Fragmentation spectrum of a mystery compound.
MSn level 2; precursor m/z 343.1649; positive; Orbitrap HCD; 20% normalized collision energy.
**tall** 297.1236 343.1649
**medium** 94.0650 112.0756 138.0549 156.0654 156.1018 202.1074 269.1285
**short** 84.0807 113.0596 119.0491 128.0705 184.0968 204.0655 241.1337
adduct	[M+H]+
neutral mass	342.1580
fragments	297.1236 C17H17N2O3+; 156.1018 C8H14NO2+; 94.0650 C6H8N+
neutral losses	C2H6O (ethanol) to 297.1236
formula	C19H22N2O4
rdbe	10
smiles	CCOC(=O)C1CCCN(C(=O)c2cc(-c3ccc(C)cc3)on2)C1
name	ethyl 1-[5-(4-methylphenyl)-1,2-oxazole-3-carbonyl]piperidine-3-carboxylate
